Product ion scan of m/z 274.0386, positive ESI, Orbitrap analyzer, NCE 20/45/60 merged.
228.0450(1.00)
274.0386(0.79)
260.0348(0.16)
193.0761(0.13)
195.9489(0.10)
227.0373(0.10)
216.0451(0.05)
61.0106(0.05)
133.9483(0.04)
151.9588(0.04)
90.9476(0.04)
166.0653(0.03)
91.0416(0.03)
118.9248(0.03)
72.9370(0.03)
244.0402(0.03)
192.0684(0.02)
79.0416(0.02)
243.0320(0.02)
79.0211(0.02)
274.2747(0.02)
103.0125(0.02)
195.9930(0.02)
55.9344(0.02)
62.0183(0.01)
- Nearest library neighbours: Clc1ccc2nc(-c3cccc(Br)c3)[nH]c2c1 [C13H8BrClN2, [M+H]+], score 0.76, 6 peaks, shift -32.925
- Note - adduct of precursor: [M+H]+
- Possible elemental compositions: C11H7N5O2S (-2.6 ppm), C13H8ClN3O2 (+3.0 ppm), C12H8N3O3P (+3.6 ppm), C6H10F2N3O5P (-4.7 ppm); 17 CHNOPSFCl formulas within 5 ppm
- What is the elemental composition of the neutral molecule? C13H8ClN3O2
- Exercise: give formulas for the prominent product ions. 228.0450 C13H9ClN2+, 227.0373 C13H8ClN2+, 193.0761 C13H9N2+
- Can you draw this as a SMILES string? O=[N+]([O-])c1ccc2nc(-c3ccc(Cl)cc3)[nH]c2c1
